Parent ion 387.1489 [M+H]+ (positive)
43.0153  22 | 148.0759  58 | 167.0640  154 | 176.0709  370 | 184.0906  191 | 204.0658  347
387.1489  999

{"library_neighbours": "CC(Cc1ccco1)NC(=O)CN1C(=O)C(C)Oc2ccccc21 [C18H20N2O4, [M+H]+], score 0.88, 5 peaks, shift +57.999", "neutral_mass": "386.1413", "formula": "C19H22N4O3S", "fragments": "204.0658 C11H10NO3+, 184.0906 C8H14N3S+, 176.0709 C10H10NO2+, 167.0640 C8H11N2S+, 148.0759 C9H10NO+", "rdbe": "11", "smiles": "c1csc(N2CCC(NC(=O)CN3C(=O)C(C)Oc4ccccc43)CC2)n1", "instrument": "Orbitrap ID-X", "collision_energy": "20% (normalized)"}
